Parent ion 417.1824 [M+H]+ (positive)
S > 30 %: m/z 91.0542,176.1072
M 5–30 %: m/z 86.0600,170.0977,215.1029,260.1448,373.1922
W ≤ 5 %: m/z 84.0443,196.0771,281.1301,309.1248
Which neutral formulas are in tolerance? C23H29O5P (-0.3 ppm), C13H27F2N6O5P (+0.6 ppm), C22H25FN2O5 (+0.9 ppm), C12H26F2N8O4S (-3.5 ppm), C18H34Cl2O6 (+4.5 ppm); 65 CHNOPSFCl formulas within 5 ppm. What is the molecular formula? C22H25FN2O5. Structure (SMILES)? CN(CCOc1ccccc1F)C(=O)C1CC(O)CN1C(=O)OCc1ccccc1. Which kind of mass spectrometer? Orbitrap ID-X. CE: NCE 20.
